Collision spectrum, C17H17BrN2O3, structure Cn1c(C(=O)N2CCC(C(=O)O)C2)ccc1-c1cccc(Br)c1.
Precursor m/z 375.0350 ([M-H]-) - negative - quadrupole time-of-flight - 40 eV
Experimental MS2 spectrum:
78.9186 46 Br-
233.9922 100 C11H9BrN-
331.0462 6 C16H16BrN2O-
Ion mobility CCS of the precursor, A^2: 192.3
